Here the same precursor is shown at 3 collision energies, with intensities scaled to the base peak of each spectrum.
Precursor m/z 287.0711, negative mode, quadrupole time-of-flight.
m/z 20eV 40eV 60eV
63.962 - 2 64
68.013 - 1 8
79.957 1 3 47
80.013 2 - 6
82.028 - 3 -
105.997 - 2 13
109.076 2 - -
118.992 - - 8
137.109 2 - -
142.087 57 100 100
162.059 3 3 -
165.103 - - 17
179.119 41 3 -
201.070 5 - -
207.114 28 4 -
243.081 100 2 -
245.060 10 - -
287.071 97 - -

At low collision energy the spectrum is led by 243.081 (C10H15N2O3S-); at high energy, 142.087 (C7H12NO2-) takes over.
What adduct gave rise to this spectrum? [M-H]-
What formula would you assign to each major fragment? 243.081 C10H15N2O3S-, 142.087 C7H12NO2-, 105.997 C2H4NO2S-, 79.957 O3S-, 63.962 O2S-
State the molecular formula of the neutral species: C11H16N2O5S
Which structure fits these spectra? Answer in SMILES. CC1CCC(C(=O)O)CN1S(=O)(=O)Cc1ccon1
